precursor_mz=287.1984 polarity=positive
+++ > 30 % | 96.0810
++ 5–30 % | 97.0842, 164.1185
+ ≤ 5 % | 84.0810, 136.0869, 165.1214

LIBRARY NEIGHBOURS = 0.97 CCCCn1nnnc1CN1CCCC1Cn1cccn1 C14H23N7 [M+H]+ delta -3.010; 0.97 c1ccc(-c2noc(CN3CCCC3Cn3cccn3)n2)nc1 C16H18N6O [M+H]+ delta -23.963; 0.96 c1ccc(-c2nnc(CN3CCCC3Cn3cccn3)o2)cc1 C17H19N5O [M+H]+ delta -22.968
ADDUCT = [M+H]+
NEUTRAL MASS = 286.1906
FORMULA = C15H22N6
RDBE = 8
SMILES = Cn1c(CN2CCCC2Cn2cccn2)nnc1C1CC1
NAME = 3-cyclopropyl-4-methyl-5-({2-[(1H-pyrazol-1-yl)methyl]pyrrolidin-1-yl}methyl)-4H-1,2,4-triazole
INSTRUMENT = Bruker timsTOF Pro 2
COLLISION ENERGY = 40 eV
CCS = 167.6
